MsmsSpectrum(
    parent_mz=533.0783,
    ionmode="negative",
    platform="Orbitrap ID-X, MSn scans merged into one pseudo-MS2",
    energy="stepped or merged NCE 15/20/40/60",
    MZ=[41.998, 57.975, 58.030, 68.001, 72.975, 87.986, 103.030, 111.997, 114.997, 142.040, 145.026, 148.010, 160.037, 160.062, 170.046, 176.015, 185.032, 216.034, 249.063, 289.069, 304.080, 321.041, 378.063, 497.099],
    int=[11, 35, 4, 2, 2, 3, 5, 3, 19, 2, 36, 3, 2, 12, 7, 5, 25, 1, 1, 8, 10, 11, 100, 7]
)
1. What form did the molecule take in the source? [M+Cl]-
2. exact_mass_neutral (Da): 498.1086
3. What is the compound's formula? C23H17F3N6O2S
4. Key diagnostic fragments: 41.998 = cyanate
5. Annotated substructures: amide, imide, urea, thioether, benzene ring, pyridine, trifluoromethyl
6. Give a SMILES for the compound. O=C(CSc1nnc(-c2ccncc2)n1-c1cccc(C(F)(F)F)c1)NC(=O)Nc1ccccc1
7. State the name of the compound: N-phenyl-N'-[({5-(4-pyridinyl)-4-[3-(trifluoromethyl)phenyl]-4H-1,2,4-triazol-3-yl}sulfanyl)acetyl]urea
